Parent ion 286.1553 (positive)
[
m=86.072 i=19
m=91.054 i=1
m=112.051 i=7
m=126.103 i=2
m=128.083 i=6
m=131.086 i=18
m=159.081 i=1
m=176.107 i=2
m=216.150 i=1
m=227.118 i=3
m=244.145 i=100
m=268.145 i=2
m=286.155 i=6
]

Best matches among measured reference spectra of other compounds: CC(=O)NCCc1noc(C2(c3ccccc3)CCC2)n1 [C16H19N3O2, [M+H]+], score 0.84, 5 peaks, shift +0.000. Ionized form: [M+H]+. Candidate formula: C16H19N3O2. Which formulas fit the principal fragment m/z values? 244.145 C14H18N3O+; 131.086 C10H11+; 86.072 C3H8N3+. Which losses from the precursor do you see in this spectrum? C2H2O (ketene) to 244.145. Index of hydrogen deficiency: 9. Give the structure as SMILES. CC(=O)NCCc1noc(C(c2ccccc2)C2CC2)n1. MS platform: Bruker timsTOF Pro 2. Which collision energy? 20 eV. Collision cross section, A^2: 166.5.
